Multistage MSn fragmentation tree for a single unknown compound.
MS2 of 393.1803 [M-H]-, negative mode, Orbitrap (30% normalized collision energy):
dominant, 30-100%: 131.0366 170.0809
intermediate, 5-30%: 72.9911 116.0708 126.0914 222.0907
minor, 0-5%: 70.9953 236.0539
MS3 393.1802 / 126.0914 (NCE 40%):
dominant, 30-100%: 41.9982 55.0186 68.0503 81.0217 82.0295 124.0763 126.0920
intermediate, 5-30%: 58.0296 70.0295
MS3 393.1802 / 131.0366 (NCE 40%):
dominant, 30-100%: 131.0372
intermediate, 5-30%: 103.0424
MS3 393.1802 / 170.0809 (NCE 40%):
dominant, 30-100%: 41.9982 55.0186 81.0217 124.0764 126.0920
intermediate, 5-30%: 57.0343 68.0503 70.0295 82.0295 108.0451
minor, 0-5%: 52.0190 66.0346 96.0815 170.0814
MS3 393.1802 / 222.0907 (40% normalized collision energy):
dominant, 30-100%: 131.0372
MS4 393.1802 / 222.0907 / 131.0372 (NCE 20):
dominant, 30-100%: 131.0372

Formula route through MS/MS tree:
C23H25N2O4-, minus C8H13NO3 gives C15H12NO-, minus C7H7 gives C8H5NO-
{"formula": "C23H26N2O4", "class": "Organic acids and derivatives > Carboxylic acids and derivatives > Amino acids, peptides, and analogues", "smiles": "CC(C)C(NC(=O)CCn1ccc2cc(OCc3ccccc3)ccc21)C(=O)O"}
